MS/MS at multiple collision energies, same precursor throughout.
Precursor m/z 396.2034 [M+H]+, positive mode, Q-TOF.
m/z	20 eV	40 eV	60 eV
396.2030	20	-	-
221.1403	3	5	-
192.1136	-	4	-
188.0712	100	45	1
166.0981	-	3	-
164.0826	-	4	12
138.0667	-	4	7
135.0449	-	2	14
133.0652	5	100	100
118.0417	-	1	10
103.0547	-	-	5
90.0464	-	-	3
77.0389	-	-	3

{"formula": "C21H25N5O3", "smiles": "CCOc1ccnc(N2CCN(Cc3ncc(-c4ccc(OC)cc4)o3)CC2)n1"}
